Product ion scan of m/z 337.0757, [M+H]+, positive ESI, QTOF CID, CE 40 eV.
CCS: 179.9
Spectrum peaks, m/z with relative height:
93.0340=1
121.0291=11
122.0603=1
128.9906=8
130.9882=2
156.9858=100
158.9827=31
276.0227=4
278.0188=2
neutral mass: 336.0677
candidate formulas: C16H14ClFN2O3 (+2.2 ppm), C12H18ClF4O2P (+4.5 ppm), C11H15Cl2FN6O (+4.7 ppm); 110 CHNOPSFCl formulas within 10 ppm
formula: C16H14ClFN2O3
smiles: CON(C)C(=O)c1ccc(NC(=O)c2cc(Cl)ccc2F)cc1
